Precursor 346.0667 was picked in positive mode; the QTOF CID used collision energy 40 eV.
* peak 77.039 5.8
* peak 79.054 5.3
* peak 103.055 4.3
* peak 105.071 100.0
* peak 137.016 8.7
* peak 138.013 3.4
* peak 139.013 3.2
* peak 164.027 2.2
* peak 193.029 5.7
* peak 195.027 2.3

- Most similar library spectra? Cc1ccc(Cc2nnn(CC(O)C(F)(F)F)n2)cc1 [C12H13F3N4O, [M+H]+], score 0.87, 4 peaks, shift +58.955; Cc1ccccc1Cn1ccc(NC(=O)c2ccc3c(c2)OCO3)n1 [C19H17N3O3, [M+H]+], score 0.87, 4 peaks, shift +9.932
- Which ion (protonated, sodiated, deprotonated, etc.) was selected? [M+H]+
- Neutral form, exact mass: 345.0590
- Candidate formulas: C11H16ClN7S2 (-0.8 ppm), C18H16ClNO2S (+1.1 ppm), C9H9F2N9O2S (+7.6 ppm), C10H17FNO9P (-8.9 ppm); 106 CHNOPSFCl formulas within 10 ppm
- What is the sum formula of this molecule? C18H16ClNO2S
- Major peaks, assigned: 105.071 C8H9+; 103.055 C8H7+; 79.054 C6H7+; 77.039 C6H5+
- What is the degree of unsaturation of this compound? 11
- Which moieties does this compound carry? benzene ring, aryl chloride
- SMILES: C(c1ccc(C)cc1)S(=O)Cc1coc(-c2ccccc2Cl)n1
